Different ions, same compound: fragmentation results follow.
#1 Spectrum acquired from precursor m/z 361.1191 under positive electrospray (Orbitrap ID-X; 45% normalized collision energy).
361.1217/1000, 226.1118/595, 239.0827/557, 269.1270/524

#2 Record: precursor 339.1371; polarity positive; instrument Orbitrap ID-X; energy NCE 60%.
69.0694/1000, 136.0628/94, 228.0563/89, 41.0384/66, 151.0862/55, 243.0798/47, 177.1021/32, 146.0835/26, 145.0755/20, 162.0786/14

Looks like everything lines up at 338.1299 from 361.1191 as [M+Na]+, 338.1298 from 339.1371 as [M+H]+ neutral.
Question: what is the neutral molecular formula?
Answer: C16H22N2O4S
Question: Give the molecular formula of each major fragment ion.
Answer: from the [M+Na]+ precursor, 269.1270 C14H18N2NaO2+
Question: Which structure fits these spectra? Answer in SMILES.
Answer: COc1ccc(N2CCCS2(=O)=O)cc1NC(=O)C1CCCC1
